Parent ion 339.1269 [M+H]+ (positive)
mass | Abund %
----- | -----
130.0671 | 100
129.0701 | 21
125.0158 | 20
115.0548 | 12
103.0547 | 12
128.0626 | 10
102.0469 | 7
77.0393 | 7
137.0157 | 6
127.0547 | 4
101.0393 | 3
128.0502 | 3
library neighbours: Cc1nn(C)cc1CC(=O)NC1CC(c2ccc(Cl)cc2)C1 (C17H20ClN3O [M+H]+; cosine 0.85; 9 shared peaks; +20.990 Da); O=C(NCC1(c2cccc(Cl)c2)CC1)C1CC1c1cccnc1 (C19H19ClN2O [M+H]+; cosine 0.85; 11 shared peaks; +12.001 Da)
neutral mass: 338.1186
formula: C20H19ClN2O
precursor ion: C20H20ClN2O+
groups: amide, benzene ring, indole, aryl chloride
smiles: O=C(Cc1c[nH]c2ccccc12)NCC1(c2cccc(Cl)c2)CC1
instrument: Bruker timsTOF Pro 2
collision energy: 60 eV
ccs: 179.6
